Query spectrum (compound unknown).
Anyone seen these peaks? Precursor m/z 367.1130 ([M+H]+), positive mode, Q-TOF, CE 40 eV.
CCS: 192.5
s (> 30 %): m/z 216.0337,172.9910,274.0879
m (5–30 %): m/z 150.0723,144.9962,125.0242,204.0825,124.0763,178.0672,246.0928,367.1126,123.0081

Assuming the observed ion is [M+H]+, M is 367.1130 - 1.0073 = 366.1057 Da.
We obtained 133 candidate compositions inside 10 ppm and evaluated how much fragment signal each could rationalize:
C16H17F2N4O2P 0.0 ppm, 100%
C18H15FN6S -1.6 ppm, 98%
C12H14F4N6O3 -1.7 ppm, 100%
C17H19FN2O4S +2.1 ppm, 100%
Both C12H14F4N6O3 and C17H19FN2O4S rationalize the MS/MS pattern to the same extent, and the correct formula is C17H19FN2O4S (+2.1 ppm, RDBE 9).
Top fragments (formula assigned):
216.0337 C8H10NO4S+, loss of C9H10FN
204.0825 C12H11FNO+, loss of C5H9NO3S
178.0672 C10H9FNO+, loss of C7H11NO3S
172.9910 C6H5O4S+, loss of C11H15FN2
150.0723 C9H9FN+, loss of C8H11NO4S
Each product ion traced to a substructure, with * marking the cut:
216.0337 *C(=O)c1cc(S(=O)(=O)N(C)C)c(C)o1
178.0672 *C(=O)Nc1ccc(C2CC2)c(F)c1
172.9910 *C(=O)c1cc(S(*)(=O)=O)c(C)o1
150.0723 *Nc1ccc(C2CC2)c(F)c1
The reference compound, c1c(NC(=O)c2cc(S(=O)(=O)N(C)C)c(C)o2)ccc(C2CC2)c1F, has the formula C17H19FN2O4S.
